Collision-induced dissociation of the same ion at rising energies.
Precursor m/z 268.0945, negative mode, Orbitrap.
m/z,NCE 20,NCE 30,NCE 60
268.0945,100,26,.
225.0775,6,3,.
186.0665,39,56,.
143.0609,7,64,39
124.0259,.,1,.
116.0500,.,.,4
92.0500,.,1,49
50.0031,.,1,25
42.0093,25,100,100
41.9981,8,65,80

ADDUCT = [M-H]-
FRAGMENTS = 186.0665 C10H8N3O-, 143.0609 C9H7N2-, 50.0031 C3N-, 41.9981 CNO-
FORMULA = C12H11N7O
SMILES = O=C(NCc1nn[nH]n1)c1ccn(-c2ccccc2)n1
